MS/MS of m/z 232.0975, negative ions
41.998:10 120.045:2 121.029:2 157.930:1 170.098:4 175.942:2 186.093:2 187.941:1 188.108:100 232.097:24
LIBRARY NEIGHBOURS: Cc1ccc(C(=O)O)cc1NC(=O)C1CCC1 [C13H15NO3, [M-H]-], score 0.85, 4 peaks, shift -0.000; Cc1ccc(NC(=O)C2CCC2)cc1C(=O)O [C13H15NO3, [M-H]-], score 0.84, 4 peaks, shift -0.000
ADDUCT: [M-H]-
FORMULA: C13H15NO3
FRAGMENTS: 188.108 C12H14NO-; 170.098 C12H12N-; 41.998 CNO-
SMILES: CC(C)C(C(=O)O)N1Cc2ccccc2C1=O
NAME: (2R)-3-methyl-2-(1-oxo-2,3-dihydro-1H-isoindol-2-yl)butanoic acid
REPORTED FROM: Hericium erinaceus
INSTRUMENT: Orbitrap ID-X
COLLISION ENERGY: NCE 20
